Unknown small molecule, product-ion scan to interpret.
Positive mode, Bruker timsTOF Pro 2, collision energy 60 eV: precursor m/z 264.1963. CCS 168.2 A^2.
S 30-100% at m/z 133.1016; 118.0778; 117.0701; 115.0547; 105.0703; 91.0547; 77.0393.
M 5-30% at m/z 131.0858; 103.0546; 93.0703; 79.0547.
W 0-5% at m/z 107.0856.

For [M+H]+ the neutral molecule weighs 264.1963 - 1.0073 = 263.1890.
Entry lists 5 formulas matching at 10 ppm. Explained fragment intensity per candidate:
C9H25N7S -0.7 ppm, 0%
C16H25NO2 +1.9 ppm, 92%
C11H26ClN5 +5.1 ppm, 0%
C9H22FN7O +7.7 ppm, 25%
Going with C16H25NO2 here - most fragments fit it, +1.9 ppm off, RDBE 5.
Assign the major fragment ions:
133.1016 C10H13+, loss of C6H13NO2
118.0778 C9H10+, loss of C7H16NO2
117.0701 C9H9+, loss of C7H17NO2
115.0547 C9H7+, loss of C7H19NO2
105.0703 C8H9+, loss of C8H17NO2
91.0547 C7H7+, loss of C9H19NO2; benzyl/tropylium
77.0393 C6H5+, loss of C10H21NO2; phenyl
Substructures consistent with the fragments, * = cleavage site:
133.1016 *Cc1c(C)cc(C)cc1C
118.0778 *c1c(C)cc(C)cc1C
117.0701 *c1c(C)cc(C)cc1C
What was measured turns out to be C1(O)(CNCc2c(C)cc(C)cc2C)CCOCC1, i.e. C16H25NO2.
